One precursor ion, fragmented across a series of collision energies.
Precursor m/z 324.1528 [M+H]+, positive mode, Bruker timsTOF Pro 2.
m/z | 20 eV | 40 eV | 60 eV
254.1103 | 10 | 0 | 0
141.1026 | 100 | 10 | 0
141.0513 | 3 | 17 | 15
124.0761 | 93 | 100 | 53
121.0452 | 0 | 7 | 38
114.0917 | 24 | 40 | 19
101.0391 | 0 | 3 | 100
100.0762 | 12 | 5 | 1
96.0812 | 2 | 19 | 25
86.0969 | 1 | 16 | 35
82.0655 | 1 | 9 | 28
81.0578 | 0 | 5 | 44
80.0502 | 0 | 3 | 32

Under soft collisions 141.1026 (C7H13N2O+) leads; under hard collisions 101.0391 (C8H5+) leads.
{"fragments": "141.1026 C7H13N2O+; 141.0513 C8H7F2+; 124.0761 C7H10NO+; 121.0452 C8H6F+; 101.0391 C8H5+; 96.0812 C6H10N+; 82.0655 C5H8N+; 81.0578 C5H7N+", "formula": "C16H19F2N3O2", "smiles": "c1(F)cc(F)cc(CCNC(=O)Nc2c(C)noc2C(C)C)c1"}
